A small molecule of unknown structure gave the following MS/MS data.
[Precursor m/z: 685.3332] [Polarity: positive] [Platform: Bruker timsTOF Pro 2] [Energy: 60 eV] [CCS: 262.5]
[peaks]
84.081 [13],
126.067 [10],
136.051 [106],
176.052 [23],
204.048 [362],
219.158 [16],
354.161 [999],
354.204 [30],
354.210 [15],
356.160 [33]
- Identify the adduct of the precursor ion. [2M+Na]+
- Composition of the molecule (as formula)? C18H25N3OS
- Elucidated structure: CN(C)C1CCN(C(=O)CCCc2nc3ccccc3s2)CC1
